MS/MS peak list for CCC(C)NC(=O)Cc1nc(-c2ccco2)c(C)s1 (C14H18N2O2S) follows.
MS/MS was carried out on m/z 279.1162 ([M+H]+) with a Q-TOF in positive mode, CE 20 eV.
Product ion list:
Mz=279.1167 intensity=100 annotation=C14H19N2O2S+
Mz=205.0433 intensity=66 annotation=C10H9N2OS+
Mz=223.0540 intensity=34 annotation=C10H11N2O2S+
Mz=178.0324 intensity=34 annotation=C9H8NOS+
Mz=180.0483 intensity=5 annotation=C9H10NOS+
